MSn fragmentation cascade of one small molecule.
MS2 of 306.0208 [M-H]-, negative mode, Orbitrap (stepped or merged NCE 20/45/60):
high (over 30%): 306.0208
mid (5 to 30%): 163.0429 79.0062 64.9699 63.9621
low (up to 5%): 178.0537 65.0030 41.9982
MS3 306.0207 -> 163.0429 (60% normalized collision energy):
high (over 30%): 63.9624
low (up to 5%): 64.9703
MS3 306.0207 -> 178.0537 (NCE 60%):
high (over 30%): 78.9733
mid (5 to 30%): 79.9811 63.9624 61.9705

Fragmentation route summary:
C11H13ClNO5S- -(C5H2ClNO2)-> C6H11O3S-
C11H13ClNO5S- -(C5HClO2)-> C6H12NO3S-
Predicted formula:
C11H14ClNO5S
Canonical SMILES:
O=C(NS(=O)(=O)CC1CCCCO1)c1ccc(Cl)o1
